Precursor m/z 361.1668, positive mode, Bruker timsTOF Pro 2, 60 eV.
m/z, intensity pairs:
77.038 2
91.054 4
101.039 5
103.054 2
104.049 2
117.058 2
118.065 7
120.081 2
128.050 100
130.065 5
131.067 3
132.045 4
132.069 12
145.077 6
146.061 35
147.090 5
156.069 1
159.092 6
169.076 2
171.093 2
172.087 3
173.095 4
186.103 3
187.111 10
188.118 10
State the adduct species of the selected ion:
[M+H]+
Elemental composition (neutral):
C21H20N4O2
Groups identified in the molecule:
amide, lactam, benzene ring, pyrazole
Record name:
N-[3-(3,5-dimethyl-1H-pyrazol-1-yl)phenyl]-2-oxo-1,2,3,4-tetrahydroquinoline-4-carboxamide
Best-matching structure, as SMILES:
c1(C)cc(C)nn1-c1cccc(NC(=O)C2CC(=O)Nc3ccccc32)c1
